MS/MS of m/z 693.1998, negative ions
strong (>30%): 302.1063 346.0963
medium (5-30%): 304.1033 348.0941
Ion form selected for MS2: [2M-H]-
Molecular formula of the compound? C17H18ClN3O3
Connectivity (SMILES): CCC(NC(=O)c1cnn(C2CC2)c1)(C(=O)O)c1ccc(Cl)cc1
Name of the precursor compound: 2-(4-chlorophenyl)-2-[(1-cyclopropyl-1H-pyrazol-4-yl)formamido]butanoic acid
MS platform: Bruker timsTOF Pro 2
Energy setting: 20 eV
Collision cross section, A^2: 258.7
